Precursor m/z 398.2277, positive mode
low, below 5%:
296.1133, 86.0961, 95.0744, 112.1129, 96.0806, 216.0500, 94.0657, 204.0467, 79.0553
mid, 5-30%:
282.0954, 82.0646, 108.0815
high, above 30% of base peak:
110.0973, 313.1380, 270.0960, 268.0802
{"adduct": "[M+H]+", "neutral_mass": "397.2202", "candidate_formulas": "C22H36ClNOS (-0.5 ppm), C18H26F3N7 (+0.6 ppm), C18H36ClNO6 (-6.8 ppm), C16H28FN9S (+8.0 ppm), C25H32FNS (-8.9 ppm); 56 CHNOPSFCl formulas within 10 ppm", "formula": "C18H26F3N7", "precursor_ion": "C18H27F3N7+", "smiles": "CN1CCC(CNc2cc(C(F)(F)F)nc3ncnn23)(N2CCCCC2)CC1", "name": "N-({1'-methyl-[1,4'-bipiperidin]-4'-yl}methyl)-5-(trifluoromethyl)-[1,2,4]triazolo[1,5-a]pyrimidin-7-amine", "instrument": "Bruker timsTOF Pro 2", "collision_energy": "40 eV", "ccs": "193.3"}
